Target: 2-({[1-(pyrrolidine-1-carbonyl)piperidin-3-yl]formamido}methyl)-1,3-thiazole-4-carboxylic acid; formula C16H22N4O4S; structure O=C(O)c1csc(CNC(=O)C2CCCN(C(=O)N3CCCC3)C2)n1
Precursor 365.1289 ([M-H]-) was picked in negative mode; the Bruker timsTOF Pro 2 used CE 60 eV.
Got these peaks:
113.0185 : 100
112.0117 : 2
97.9945 : 5
70.9834 : 17
CCS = 184.5
